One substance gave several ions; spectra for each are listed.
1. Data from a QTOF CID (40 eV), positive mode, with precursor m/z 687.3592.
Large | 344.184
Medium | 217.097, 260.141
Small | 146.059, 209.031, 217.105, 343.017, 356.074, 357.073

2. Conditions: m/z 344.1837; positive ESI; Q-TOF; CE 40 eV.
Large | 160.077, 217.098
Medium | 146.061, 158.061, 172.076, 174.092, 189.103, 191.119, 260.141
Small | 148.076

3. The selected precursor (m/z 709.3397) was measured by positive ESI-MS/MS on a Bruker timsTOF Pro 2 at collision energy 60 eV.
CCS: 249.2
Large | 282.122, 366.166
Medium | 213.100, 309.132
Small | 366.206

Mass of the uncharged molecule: 343.1760 from 687.3592 as [2M+H]+; 343.1764 from 344.1837 as [M+H]+; 343.1752 from 709.3397 as [2M+Na]+.
Identify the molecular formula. C16H21N7O2. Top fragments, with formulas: from the [2M+H]+ precursor, 344.184 C16H22N7O2+, 260.141 C14H18N3O2+, 217.097 C12H13N2O2+. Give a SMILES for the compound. CC(NC(=O)N1CC2CC(C1)c1cccc(=O)n1C2)c1nnnn1C.
